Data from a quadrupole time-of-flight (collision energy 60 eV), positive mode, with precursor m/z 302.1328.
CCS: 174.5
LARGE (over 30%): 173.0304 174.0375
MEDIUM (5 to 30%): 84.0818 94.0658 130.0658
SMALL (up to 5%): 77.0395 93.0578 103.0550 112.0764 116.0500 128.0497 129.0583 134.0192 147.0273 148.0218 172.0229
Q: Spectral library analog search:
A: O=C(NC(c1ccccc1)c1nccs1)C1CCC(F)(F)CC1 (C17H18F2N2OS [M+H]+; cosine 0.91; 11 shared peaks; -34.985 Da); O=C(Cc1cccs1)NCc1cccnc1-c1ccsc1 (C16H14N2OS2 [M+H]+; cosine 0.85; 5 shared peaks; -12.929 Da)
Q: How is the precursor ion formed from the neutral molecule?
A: [M+H]+
Q: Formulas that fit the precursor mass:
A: C16H19N3OS (+2.1 ppm), C11H14F3N7 (-2.5 ppm), C11H19F4N3S (+6.4 ppm); 34 CHNOPSFCl formulas within 10 ppm
Q: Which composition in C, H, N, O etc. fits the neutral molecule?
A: C16H19N3OS
Q: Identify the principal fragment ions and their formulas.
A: 174.0375 C10H8NS+, 173.0304 C10H7NS+, 130.0658 C9H8N+, 94.0658 C6H8N+, 84.0818 C5H10N+
Q: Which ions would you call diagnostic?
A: 84.0818 = tetrahydropyridinium (piperidine type); 77.0395 = phenyl
Q: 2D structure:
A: O=C(NC(c1ccccc1)c1nccs1)C1CCNCC1
